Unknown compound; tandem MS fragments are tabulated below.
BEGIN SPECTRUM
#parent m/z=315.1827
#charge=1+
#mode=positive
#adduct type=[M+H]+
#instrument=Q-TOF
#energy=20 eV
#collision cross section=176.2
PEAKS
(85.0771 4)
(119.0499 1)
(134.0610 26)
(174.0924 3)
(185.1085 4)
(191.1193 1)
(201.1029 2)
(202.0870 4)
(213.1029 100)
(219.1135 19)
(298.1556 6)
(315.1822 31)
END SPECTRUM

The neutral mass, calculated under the [M+H]+ assumption, is 315.1827 - 1.0073 = 314.1754 Da.
We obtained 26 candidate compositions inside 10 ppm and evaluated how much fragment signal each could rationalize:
C17H22N4O2 +3.7 ppm, 97%
C12H23ClN8 +6.4 ppm, 93%
C10H19FN10O +8.6 ppm, 83%
The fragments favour C17H22N4O2 (+3.7 ppm; RDBE 9).
Product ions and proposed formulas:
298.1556 C17H20N3O2+, loss of ammonia (H3N)
219.1135 C12H15N2O2+, loss of C5H8N2
213.1029 C13H13N2O+, loss of C4H10N2O
202.0870 C12H12NO2+, loss of C5H11N3
185.1085 C12H13N2+, loss of C5H10N2O2
134.0610 C8H8NO+, loss of C9H15N3O
85.0771 C4H9N2+, loss of C13H14N2O2
Structural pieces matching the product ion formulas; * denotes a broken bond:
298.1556 *C(=O)CCCNC(=O)c1ccc(Cn2nc(C)cc2C)cc1
219.1135 *Cc1ccc(C(=O)NCCCC(N)=O)cc1
213.1029 *C(=O)c1ccc(Cn2nc(C)cc2C)cc1
202.0870 *Cc1ccc(C(=O)NCCCC(*)=O)cc1
Structure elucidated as N(CCCC(N)=O)C(=O)c1ccc(Cn2nc(C)cc2C)cc1; its formula is C17H22N4O2.
